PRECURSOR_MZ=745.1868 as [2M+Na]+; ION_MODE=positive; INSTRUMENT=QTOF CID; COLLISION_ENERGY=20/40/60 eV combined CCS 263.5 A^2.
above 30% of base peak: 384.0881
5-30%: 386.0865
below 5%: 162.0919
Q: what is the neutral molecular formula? C18H19NO5S. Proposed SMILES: C=CCN(c1ccc(OC)cc1)S(=O)(=O)c1cccc(C(=O)OC)c1.
